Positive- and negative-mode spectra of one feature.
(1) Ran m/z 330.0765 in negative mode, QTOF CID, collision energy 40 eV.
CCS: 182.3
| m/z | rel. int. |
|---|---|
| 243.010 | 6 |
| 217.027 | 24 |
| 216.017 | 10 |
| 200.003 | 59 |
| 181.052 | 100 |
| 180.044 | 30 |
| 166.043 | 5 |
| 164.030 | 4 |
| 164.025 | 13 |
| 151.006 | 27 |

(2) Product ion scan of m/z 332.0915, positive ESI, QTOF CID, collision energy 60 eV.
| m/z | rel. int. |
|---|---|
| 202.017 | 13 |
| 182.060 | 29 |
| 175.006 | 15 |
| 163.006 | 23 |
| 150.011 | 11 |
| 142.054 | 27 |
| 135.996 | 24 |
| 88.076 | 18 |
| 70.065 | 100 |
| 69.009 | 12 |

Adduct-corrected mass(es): 331.0838 from 330.0765 as [M-H]-, 331.0842 from 332.0915 as [M+H]+.
Which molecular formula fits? C15H14ClN5O2
What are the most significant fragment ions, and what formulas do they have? from the [M-H]- precursor, 243.010 C11H4ClN4O-, 217.027 C10H6ClN4-, 200.003 C10H3ClN3-, 181.052 C10H5N4-, 164.025 C10H2N3-
Structural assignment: N#Cc1ccc(-n2ccc(NC(=O)N3CCC(O)C3)n2)c(Cl)c1
